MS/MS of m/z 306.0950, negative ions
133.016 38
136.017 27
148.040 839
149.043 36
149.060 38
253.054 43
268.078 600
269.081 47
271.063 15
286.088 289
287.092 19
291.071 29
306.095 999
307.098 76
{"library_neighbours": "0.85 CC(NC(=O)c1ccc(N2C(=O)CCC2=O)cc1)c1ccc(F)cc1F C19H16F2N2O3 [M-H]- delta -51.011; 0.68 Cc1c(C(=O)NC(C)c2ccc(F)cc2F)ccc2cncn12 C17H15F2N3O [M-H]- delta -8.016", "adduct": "[M-H]-", "neutral_mass": "307.1020", "candidate_formulas": "C8H17ClF3N5O2 (0.0 ppm), C16H15F2NO3 (+0.9 ppm), C9H21ClF2N3O2P (-1.7 ppm), C8H20ClF2N5OS (-7.3 ppm); 41 CHNOPSFCl formulas within 10 ppm", "formula": "C16H15F2NO3", "precursor_ion": "C16H14F2NO3-", "groups": "amide, phenol, methoxy, benzene ring, aryl fluoride", "smiles": "COc1ccc(C(=O)NC(C)c2ccc(F)cc2F)c(O)c1", "instrument": "Bruker timsTOF Pro 2", "collision_energy": "20 eV", "ccs": "172.1"}
